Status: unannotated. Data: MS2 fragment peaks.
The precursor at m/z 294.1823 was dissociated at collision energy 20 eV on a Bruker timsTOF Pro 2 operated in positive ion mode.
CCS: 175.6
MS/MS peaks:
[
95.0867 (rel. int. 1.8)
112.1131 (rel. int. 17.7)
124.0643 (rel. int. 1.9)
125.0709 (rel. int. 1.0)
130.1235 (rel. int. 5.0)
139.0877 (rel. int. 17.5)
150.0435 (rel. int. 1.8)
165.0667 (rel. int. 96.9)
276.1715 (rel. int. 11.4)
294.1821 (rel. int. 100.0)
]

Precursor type [M+H]+; M(neutral) = 294.1823 - 1.0073 = 293.1750 Da.
14 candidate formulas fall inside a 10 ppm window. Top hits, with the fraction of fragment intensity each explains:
C8H23N9OS +1.4 ppm, 100%
C13H28NO4P -1.9 ppm, 99%
C15H23N3O3 +3.7 ppm, 100%
C10H24ClN7O +6.6 ppm, 88%
C9H24N7O2P +7.2 ppm, 37%
Parsimony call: C15H23N3O3 (+3.7 ppm, RDBE 6) beats C8H23N9OS, which covers the fragments equally but needs more heteroatom kinds.
Which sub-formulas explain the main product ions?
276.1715 C15H22N3O2+, loss of water (H2O)
165.0667 C8H9N2O2+, loss of C7H15NO
139.0877 C7H11N2O+, loss of C8H13NO2
130.1235 C7H16NO+, loss of C8H8N2O2
112.1131 C7H14N+, loss of C8H10N2O3
Give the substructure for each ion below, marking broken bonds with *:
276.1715 *C1(CNC(=O)Nc2cc(C)cnc2OC)CCCCC1
165.0667 *C(=O)Nc1cc(C)cnc1OC
139.0877 *Nc1cc(C)cnc1OC
130.1235 *NCC1(O)CCCCC1
This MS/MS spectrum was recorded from C1CCCC(O)(CNC(=O)Nc2cc(C)cnc2OC)C1, which has the formula C15H23N3O3.
